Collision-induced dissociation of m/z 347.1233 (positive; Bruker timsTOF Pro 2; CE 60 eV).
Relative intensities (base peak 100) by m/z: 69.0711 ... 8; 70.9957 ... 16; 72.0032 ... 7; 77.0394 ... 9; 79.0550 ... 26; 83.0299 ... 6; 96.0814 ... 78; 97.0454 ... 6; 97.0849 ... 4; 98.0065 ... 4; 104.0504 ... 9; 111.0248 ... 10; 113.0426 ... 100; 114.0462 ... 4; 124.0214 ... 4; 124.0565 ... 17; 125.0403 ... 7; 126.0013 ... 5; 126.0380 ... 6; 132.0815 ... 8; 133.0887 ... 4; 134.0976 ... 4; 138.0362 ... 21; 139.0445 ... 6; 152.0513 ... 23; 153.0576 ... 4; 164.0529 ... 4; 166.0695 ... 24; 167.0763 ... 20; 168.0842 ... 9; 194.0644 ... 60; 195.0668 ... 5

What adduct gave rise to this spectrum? [M+H]+
Identify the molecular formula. C18H19FN2O2S
Proposed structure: C1(c2nc(C)c(C(=O)N3CCOc4ccc(F)cc43)s2)CCCC1
Name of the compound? 4-(2-cyclopentyl-4-methyl-1,3-thiazole-5-carbonyl)-6-fluoro-3,4-dihydro-2H-1,4-benzoxazine
